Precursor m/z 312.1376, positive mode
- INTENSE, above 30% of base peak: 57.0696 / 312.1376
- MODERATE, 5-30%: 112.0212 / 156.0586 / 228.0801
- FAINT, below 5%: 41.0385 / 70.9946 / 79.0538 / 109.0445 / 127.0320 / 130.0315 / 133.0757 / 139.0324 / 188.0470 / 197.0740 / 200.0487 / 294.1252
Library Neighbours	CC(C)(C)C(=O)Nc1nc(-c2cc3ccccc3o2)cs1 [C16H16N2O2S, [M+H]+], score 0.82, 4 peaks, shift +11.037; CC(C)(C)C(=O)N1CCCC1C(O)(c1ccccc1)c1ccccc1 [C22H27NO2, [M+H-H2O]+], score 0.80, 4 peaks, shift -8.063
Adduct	[M+H]+
Neutral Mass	311.1304
Formula	C14H21N3O3S
Fragments	228.0801 C9H14N3O2S+; 112.0212 C5H6NS+; 57.0696 C4H9+
Smiles	CCOC(=O)N1CCc2nc(NC(=O)C(C)(C)C)sc2C1
Instrument	Orbitrap ID-X
Collision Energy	stepped or merged NCE 20/45/60
